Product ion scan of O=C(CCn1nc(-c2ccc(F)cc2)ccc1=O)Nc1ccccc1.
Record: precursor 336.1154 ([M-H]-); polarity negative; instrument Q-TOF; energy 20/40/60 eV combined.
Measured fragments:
strong (>30%): 189.0470 [C10H6FN2O-]
medium (5-30%): 161.0689
weak (<5%): 189.1292 217.0846
Collision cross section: 195.5
